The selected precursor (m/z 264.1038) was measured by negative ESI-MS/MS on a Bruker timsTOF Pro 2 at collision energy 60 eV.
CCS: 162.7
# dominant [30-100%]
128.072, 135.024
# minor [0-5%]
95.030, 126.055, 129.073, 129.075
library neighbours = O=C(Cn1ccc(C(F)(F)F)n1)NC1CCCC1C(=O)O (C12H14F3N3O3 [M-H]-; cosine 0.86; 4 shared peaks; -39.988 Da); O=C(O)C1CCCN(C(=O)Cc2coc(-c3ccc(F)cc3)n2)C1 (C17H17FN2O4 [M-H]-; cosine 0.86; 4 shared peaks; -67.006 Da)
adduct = [M-H]-
formula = C14H16FNO3
precursor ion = C14H15FNO3-
fragments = 128.072 C6H10NO2-, 126.055 C6H8NO2-
smiles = O=C(O)C1CCCCN1C(=O)Cc1ccc(F)cc1
